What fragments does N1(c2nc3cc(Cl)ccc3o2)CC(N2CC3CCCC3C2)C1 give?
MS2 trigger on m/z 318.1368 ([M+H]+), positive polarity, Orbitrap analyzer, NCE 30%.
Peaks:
124.112 (100, C8H14N+), 136.112 (4, C9H14N+), 138.128 (11, C9H16N+), 150.128 (19, C10H16N+), 181.016 (16, C8H6ClN2O+), 207.032 (12, C10H8ClN2O+), 209.048 (4, C10H10ClN2O+), 318.136 (27, C17H21ClN3O+)
